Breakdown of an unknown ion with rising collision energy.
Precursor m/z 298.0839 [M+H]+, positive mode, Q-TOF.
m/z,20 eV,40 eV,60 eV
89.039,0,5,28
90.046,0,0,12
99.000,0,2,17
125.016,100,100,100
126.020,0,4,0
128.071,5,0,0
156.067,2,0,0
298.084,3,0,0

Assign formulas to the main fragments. 125.016 C7H6Cl+, 90.046 C7H6+, 89.039 C7H5+
Deduce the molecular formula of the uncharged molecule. C14H16ClNO4
Deduced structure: OC(=O)C1CCCN1C(=O)COCc1ccccc1Cl
